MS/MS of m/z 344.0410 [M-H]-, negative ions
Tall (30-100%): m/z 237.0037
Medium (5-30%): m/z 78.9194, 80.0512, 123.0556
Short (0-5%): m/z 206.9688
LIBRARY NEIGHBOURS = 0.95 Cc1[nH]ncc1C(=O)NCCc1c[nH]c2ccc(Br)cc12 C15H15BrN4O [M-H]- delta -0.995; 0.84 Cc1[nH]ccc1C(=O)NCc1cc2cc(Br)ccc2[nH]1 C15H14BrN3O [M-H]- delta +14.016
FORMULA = C16H16BrN3O
DIAGNOSTIC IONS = 78.9194 = bromide
SMILES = C(=O)(NCCc1c[nH]c2ccc(Br)cc12)c1cc[nH]c1C
INSTRUMENT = Bruker timsTOF Pro 2
COLLISION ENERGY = 40 eV
CCS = 172.4
